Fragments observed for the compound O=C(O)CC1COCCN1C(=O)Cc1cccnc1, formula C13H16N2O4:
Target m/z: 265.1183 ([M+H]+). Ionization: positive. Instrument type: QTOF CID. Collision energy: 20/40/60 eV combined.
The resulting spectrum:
|M/Z|INTENSITY|
|:---|:---|
|65.0395|2|
|86.0606|34|
|92.0501|42|
|93.0578|40|
|120.0449|62|
|138.0553|16|
|146.0819|18|
|163.0872|4|
|205.0975|29|
|247.1087|4|
|265.1191|100|
